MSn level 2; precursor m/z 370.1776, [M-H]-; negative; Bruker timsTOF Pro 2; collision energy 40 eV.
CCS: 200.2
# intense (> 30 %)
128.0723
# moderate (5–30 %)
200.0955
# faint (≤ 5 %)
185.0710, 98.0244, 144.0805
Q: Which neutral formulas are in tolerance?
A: C20H25N3O4 (+1.0 ppm), C15H34ClN3OS2 (+4.6 ppm), C21H26FN3S (+4.7 ppm); 61 CHNOPSFCl formulas within 10 ppm
Q: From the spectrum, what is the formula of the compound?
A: C20H25N3O4
Q: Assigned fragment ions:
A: 200.0955 C12H12N2O-, 185.0710 C11H9N2O-, 128.0723 C6H10NO2-
Q: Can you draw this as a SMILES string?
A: CC(C)c1ccc(-c2noc(CCC(=O)N3CCC(C)(C(=O)O)C3)n2)cc1
Q: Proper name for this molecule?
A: 3-methyl-1-(3-{3-[4-(propan-2-yl)phenyl]-1,2,4-oxadiazol-5-yl}propanoyl)pyrrolidine-3-carboxylic acid
